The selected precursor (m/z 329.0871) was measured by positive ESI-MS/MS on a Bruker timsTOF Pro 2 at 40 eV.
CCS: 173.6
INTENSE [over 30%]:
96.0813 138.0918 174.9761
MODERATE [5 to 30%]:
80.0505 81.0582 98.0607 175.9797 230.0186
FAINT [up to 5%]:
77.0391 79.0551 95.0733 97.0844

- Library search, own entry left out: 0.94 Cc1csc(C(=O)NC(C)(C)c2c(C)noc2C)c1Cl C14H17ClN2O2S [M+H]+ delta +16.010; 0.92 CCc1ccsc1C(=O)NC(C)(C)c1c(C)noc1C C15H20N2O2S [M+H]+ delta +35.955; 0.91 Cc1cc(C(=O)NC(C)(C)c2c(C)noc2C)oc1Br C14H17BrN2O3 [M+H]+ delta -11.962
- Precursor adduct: [M+H]+
- Neutral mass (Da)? 328.0790
- Formula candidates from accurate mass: C10H18ClF5N2S (-0.3 ppm), C9H21N4O3PS2 (+1.7 ppm), C15H15ClF2N2O2 (+2.5 ppm), C12H19ClF2N2O2S (-7.8 ppm), C14H17ClN2O5 (-8.5 ppm); 85 CHNOPSFCl formulas within 10 ppm
- Identify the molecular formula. C15H15ClF2N2O2
- Give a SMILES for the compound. CC(C)(NC(=O)c1ccc(Cl)c(F)c1F)c1c(C)noc1C
